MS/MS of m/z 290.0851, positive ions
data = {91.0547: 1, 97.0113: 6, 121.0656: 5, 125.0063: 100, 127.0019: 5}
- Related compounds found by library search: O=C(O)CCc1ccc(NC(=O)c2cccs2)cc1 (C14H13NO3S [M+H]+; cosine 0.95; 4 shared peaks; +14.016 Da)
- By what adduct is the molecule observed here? [M+H]+
- What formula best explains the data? C15H15NO3S
- For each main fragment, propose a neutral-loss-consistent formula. 125.0063 C6H5OS+; 121.0656 C8H9O+; 97.0113 C5H5S+
- Structural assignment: COC(=O)C(NC(=O)c1ccc(C)s1)c1ccccc1
- Instrument: Bruker timsTOF Pro 2
- Which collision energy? 40 eV
- CCS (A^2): 163.4
